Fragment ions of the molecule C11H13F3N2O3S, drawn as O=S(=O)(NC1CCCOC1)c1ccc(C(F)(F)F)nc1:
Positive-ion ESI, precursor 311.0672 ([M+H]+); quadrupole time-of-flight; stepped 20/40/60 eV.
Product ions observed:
311.067 ... 999
239.010 ... 133
227.010 ... 585
207.004 ... 301
147.029 ... 217
146.022 ... 239
144.026 ... 359
143.042 ... 641
127.023 ... 116
100.077 ... 158
85.065 ... 417
67.054 ... 119
CCS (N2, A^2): 162.0
